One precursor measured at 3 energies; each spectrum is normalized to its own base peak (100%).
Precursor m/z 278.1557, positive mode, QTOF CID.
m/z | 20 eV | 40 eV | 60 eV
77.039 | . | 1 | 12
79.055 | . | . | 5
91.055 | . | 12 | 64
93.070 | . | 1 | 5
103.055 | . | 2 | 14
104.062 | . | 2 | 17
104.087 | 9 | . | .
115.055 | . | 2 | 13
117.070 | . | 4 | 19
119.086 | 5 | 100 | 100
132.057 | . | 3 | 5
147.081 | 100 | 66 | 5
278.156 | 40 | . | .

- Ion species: [M+H]+
- Assigned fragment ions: 119.086 C9H11+, 117.070 C9H9+, 115.055 C6H8FO+, 104.062 C8H8+, 103.055 C8H7+, 91.055 C7H7+, 77.039 C6H5+
- Neutral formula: C16H20FNO2
- Propose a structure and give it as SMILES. Cc1cc2c(cc1C)C(C(=O)NC1CC(C)(F)C1)CO2
